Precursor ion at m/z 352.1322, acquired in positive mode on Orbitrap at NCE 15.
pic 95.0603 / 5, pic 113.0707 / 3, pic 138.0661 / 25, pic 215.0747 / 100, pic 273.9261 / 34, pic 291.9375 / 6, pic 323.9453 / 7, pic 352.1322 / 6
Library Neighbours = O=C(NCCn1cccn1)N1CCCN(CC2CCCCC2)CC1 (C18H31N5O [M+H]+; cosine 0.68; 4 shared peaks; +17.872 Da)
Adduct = [M+H]+
Formula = C16H19ClFN5O
